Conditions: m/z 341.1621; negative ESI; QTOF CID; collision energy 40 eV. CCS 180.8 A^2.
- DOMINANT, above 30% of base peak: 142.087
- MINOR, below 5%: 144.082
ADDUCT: [M-H]-
FORMULA: C18H22N4O3
SMILES: C(C(=O)N1CCCC(C)(C(=O)O)C1)c1nnn(-c2ccccc2)c1C
